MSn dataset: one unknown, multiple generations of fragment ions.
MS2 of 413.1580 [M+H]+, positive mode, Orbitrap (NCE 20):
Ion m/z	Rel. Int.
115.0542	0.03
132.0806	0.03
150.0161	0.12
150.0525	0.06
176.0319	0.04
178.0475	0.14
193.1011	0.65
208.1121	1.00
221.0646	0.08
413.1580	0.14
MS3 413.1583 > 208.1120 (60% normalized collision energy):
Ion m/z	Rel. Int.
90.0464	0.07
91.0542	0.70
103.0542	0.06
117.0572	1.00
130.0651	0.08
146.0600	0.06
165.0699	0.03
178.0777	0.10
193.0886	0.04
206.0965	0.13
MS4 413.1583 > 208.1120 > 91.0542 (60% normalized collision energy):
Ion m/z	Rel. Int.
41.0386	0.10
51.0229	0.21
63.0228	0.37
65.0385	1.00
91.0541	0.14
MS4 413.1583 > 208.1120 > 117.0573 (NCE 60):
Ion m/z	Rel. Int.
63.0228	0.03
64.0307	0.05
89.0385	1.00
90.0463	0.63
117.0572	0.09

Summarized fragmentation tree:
C22H20F3N4O+ -(C7H6F3N3O)-> C15H14N+ -(C8H7N)-> C7H7+
C22H20F3N4O+ -(C7H6F3N3O)-> C15H14N+ -(C7H7)-> C8H7N+
Proposed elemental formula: C22H19F3N4O
SMILES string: O=C(c1nnn(C2CC2)c1C(F)(F)F)N1Cc2ccccc2C(c2ccccc2)C1
